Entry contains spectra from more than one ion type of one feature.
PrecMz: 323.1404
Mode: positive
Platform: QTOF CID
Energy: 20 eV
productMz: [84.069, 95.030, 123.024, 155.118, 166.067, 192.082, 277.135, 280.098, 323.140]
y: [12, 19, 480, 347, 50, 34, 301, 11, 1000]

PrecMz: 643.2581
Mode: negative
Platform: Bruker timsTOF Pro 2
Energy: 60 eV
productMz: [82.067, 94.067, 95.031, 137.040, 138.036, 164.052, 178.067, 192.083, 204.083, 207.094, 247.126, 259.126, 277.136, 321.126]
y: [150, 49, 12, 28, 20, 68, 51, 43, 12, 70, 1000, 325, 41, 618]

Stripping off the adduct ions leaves 322.1331 from 323.1404 as [M+H]+; 322.1327 from 643.2581 as [2M-H]-.
{"formula": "C16H19FN2O4", "fragments": "from the [M+H]+ precursor, 277.135 C15H18FN2O2+, 192.082 C11H11FNO+, 166.067 C9H9FNO+, 155.118 C8H15N2O+, 123.024 C7H4FO+", "name": "3-[4-(4-fluorobenzoyl)piperazin-1-yl]oxolane-3-carboxylic acid", "smiles": "O=C(c1ccc(F)cc1)N1CCN(C2(C(=O)O)CCOC2)CC1"}
